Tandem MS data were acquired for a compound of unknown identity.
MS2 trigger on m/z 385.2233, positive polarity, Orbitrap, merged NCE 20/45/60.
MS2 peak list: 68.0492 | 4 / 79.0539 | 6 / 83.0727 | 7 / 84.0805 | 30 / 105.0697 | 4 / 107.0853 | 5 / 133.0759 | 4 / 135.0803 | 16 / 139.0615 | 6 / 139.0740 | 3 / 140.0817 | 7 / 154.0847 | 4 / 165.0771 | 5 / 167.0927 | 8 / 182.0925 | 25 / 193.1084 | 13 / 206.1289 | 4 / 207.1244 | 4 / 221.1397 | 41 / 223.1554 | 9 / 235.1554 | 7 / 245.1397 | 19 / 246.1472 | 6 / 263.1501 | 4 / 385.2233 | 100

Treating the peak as [M+H]+ leaves a neutral of 385.2233 - 1.0073 = 384.2160 Da.
We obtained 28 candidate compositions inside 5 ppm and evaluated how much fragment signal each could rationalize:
C21H28N4O3 -0.3 ppm, 100%
C14H28N10OS -2.1 ppm, 100%
C15H29N8O2P +2.4 ppm, 100%
Equal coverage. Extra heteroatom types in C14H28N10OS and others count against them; C21H28N4O3 stands (-0.3 ppm, RDBE 10).
Product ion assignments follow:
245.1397 C13H17N4O+, loss of C8H12O2
221.1397 C11H17N4O+, loss of C10H12O2
182.0925 C8H12N3O2+, loss of C13H17NO
135.0803 C9H11O+, loss of C12H18N4O2
84.0805 C5H10N+, loss of C16H19N3O3; tetrahydropyridinium (piperidine type)
Fragment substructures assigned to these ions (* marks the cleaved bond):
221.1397 *Nc1cnn(CC)c(=O)c1N1CCCCC1
182.0925 *CC(=O)Nc1cnn(CC)c(=O)c1*
135.0803 *COc1ccc(CC)cc1
84.0805 *N1CCCCC1
Conclusion: N-[1-ETHYL-6-OXO-5-(PIPERIDIN-1-YL)-1,6-DIHYDROPYRIDAZIN-4-YL]-2-(4-ETHYLPHENOXY)ACETAMIDE, C21H28N4O3, CCc1ccc(OCC(=O)Nc2cnn(CC)c(=O)c2N2CCCCC2)cc1.
